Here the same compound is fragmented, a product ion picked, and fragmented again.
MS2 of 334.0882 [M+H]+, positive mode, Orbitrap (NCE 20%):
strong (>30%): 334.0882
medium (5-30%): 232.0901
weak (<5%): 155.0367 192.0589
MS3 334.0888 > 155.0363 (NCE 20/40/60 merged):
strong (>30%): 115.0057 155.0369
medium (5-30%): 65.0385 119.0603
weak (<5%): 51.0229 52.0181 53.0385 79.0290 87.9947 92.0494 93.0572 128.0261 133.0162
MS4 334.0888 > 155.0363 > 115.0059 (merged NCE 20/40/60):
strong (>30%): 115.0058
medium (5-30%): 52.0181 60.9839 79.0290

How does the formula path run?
C15H17ClN5S+ -(C8H9N3S)-> C7H8ClN2+ -(C3H4)-> C4H4ClN2+
{"formula": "C15H16ClN5S", "smiles": "Cc1sc2ncnc(N3CC(Cn4cc(Cl)cn4)C3)c2c1C"}
